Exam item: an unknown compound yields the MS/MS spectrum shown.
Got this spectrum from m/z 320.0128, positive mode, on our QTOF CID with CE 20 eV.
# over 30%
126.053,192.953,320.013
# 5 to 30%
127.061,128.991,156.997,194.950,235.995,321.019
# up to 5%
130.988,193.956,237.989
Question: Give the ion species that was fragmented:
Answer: [M+H]+
Question: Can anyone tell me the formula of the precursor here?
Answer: C10H11ClF4NO2S+
Question: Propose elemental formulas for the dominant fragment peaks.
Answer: 235.995 C8H8ClFNO2S+, 192.953 C6H3ClFO2S+, 126.053 C4H7F3N+
Question: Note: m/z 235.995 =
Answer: C8H8ClFNO2S+
Question: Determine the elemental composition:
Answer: C10H10ClF4NO2S
Question: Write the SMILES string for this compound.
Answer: CN(CCC(F)(F)F)S(=O)(=O)c1cc(F)ccc1Cl
